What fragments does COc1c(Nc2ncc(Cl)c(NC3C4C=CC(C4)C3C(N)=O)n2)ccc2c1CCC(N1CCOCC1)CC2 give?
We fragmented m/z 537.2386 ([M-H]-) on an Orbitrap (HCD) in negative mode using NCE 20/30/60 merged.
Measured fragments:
mass=471.1896;height=100 = C23H28ClN6O3-,mass=412.1528;height=34 = C21H23ClN5O2-,mass=537.2363;height=21 = C28H34ClN6O3-,mass=376.1760;height=10,mass=428.1843;height=7 = C22H27ClN5O2-,mass=387.1449;height=6,mass=413.1606;height=5,mass=260.1515;height=5
